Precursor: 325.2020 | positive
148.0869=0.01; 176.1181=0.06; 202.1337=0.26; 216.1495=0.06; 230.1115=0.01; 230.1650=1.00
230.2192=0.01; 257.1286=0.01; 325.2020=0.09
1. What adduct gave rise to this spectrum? [M+H]+
2. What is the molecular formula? C19H24N4O
3. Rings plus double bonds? 10
4. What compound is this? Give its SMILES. c1cc(OCC2CCCN(c3cc(C4CCC4)ncn3)C2)ccn1
5. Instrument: Orbitrap ID-X
6. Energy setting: 30% (normalized)
